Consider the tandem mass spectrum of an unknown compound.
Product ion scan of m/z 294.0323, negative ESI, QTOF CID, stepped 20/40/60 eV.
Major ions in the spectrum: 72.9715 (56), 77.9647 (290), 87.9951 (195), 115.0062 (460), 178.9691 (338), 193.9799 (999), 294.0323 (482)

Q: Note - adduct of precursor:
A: [M-H]-
Q: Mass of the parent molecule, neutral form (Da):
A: 295.0394
Q: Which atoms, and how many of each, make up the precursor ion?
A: C9H13ClN3O4S-
Q: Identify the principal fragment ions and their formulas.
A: 193.9799 C4H5ClN3O2S-; 178.9691 C4H4ClN2O2S-; 115.0062 C4H4ClN2-; 77.9647 NO2S-
Q: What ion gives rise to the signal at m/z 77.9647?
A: NO2S-
Q: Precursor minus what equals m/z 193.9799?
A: C5H8O2
Q: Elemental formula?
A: C9H14ClN3O4S
Q: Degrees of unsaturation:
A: 4
Q: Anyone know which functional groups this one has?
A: carboxylic acid; sulfonamide; pyrazole; aryl chloride
Q: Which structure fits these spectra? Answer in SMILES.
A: CC(C)C(NS(=O)(=O)c1c(Cl)cnn1C)C(=O)O
